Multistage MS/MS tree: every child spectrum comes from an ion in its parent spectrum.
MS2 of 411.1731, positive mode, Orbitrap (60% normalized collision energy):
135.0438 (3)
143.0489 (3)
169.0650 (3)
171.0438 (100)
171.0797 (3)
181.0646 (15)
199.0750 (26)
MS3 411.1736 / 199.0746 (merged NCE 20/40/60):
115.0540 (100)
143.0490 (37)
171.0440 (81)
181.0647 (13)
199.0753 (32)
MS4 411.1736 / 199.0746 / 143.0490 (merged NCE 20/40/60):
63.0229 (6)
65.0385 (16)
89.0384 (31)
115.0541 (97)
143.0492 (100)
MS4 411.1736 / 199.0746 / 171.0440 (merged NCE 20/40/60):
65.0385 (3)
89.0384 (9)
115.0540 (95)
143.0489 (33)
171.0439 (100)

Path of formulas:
C23H27N2O3S+, minus C10H16N2OS gives C13H11O2+, minus C3H4O gives C10H7O+
C23H27N2O3S+, minus C10H16N2OS gives C13H11O2+, minus C2H4 gives C11H7O2+
1. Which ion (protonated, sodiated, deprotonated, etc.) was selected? [M+H]+
2. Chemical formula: C23H26N2O3S
3. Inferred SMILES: CCOc1ccc2ccccc2c1C(=O)NCC(c1cccs1)N1CCOCC1
